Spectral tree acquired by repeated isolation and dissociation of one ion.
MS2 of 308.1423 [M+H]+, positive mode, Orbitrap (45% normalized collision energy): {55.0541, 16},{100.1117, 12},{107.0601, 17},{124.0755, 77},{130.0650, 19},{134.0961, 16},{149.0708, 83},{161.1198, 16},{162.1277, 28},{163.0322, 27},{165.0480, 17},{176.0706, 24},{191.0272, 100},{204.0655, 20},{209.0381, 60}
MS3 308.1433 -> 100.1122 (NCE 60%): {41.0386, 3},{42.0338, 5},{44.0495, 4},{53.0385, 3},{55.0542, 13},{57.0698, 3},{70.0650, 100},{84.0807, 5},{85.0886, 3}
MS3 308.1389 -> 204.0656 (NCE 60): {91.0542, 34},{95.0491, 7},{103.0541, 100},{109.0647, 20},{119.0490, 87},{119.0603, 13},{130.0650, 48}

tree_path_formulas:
C15H22N3O2S+ -(C9H8N2O2S)-> C6H14N+
Formula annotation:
C15H21N3O2S
2D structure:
Cc1nc(-c2c[nH]c(C(=O)NC(C)(C)C(C)(C)O)c2)cs1
